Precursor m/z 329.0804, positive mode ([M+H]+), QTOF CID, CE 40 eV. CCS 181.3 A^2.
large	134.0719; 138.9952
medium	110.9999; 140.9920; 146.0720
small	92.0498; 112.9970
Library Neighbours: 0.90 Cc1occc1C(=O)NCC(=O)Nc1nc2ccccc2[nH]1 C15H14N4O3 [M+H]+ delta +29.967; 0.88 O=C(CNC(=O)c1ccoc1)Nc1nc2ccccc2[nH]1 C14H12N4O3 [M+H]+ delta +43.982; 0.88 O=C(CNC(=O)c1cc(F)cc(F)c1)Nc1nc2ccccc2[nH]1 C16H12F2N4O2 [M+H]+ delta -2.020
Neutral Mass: 328.0727
Formula: C16H13ClN4O2
Groups: amide; benzene ring; imidazole; aryl chloride
Smiles: O=C(CNC(=O)c1cccc(Cl)c1)Nc1nc2ccccc2[nH]1
